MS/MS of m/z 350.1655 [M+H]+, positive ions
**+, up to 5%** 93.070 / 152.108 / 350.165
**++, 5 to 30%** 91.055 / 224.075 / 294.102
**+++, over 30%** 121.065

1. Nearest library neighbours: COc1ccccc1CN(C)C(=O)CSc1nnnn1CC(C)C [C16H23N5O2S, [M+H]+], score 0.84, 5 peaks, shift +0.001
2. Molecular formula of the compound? C16H23N5O2S
3. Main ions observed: 294.102 C12H16N5O2S+, 224.075 C11H14NO2S+, 121.065 C8H9O+, 91.055 C7H7+
4. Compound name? 2-[(1-tert-butyl-1H-1,2,3,4-tetrazol-5-yl)sulfanyl]-N-[(2-methoxyphenyl)methyl]-N-methylacetamide
5. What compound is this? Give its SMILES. COc1ccccc1CN(C)C(=O)CSc1nnnn1C(C)(C)C
6. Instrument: Bruker timsTOF Pro 2
7. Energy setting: 20 eV
8. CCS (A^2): 181.3
